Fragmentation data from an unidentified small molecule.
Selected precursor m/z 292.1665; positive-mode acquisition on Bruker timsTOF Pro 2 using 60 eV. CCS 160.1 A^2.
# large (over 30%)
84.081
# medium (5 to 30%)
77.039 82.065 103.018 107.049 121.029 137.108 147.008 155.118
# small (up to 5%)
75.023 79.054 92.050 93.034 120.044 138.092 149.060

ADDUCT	[M+H]+
FORMULA	C15H21N3O3
SMILES	C1CCN(C(=O)CCOc2ccc(C(N)=O)cc2)CC1N
